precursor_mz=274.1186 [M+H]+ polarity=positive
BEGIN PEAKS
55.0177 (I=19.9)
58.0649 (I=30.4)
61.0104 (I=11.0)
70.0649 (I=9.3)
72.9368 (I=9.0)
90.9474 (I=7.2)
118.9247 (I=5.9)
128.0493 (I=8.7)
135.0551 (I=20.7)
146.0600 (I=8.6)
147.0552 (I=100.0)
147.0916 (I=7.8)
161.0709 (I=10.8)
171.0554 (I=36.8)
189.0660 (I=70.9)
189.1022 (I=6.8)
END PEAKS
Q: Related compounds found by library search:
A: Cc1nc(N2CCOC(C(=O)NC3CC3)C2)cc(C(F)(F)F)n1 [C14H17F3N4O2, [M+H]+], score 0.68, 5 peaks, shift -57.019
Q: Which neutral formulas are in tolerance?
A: C14H15N3O3 (-0.1 ppm), C12H17F2N3S (+0.7 ppm), C6H17ClFN7O2 (-1.1 ppm), C9H16ClN7O (+3.1 ppm); 12 CHNOPSFCl formulas within 5 ppm
Q: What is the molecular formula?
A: C14H15N3O3
Q: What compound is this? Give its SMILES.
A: CC1C(=O)N(c2ccc3c(c2)NC(=O)CC3)C(=O)N1C
Q: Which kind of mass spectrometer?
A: Orbitrap ID-X
Q: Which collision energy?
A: NCE 60%
